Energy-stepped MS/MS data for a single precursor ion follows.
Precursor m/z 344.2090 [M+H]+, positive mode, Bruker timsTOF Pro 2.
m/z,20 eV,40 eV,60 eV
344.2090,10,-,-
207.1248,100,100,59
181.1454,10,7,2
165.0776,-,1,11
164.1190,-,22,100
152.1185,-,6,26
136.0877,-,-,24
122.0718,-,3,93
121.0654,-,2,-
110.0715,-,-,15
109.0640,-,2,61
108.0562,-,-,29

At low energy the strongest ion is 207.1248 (C10H15N4O+), but at high energy 164.1190 (C9H14N3+) outgrows it.
fragments	207.1248 C10H15N4O+, 165.0776 C7H9N4O+, 164.1190 C9H14N3+, 152.1185 C8H14N3+, 136.0877 C7H10N3+, 122.0718 C6H8N3+, 110.0715 C5H8N3+, 109.0640 C7H9O+
formula	C18H25N5O2
smiles	COc1ccccc1CNC(=O)NCCc1nnc2n1CCCCC2
